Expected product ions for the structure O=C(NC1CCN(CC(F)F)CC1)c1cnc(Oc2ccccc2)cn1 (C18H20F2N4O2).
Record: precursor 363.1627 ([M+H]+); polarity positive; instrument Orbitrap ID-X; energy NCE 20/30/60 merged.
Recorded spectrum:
|m/z|intensidade|atribuição|
|-----|-----|-----|
|148.093|1.00|C7H12F2N+|
|363.162|0.52|C18H21F2N4O2+|
|55.054|0.25|C4H7+|
|94.046|0.17|C3H6F2N+|
|120.062|0.14|C5H8F2N+|
|282.124|0.09|C16H16N3O2+|
|92.030|0.07|C3H4F2N+|
|171.056|0.06|C10H7N2O+|
|144.044|0.05||
|67.054|0.05|C5H7+|
|74.040|0.04|C3H5FN+|
|198.066|0.04|C11H8N3O+|
|65.020|0.03|C2H3F2+|
|146.078|0.02|C7H10F2N+|
